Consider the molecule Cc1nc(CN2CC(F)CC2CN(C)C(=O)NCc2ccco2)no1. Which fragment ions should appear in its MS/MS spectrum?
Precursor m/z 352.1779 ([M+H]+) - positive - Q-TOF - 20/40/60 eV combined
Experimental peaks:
DOMINANT (>30%) at m/z 198.104, 229.147.
INTERMEDIATE (5-30%) at m/z 81.034, 94.066, 102.072, 114.072, 145.114, 156.094.
CCS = 181.2
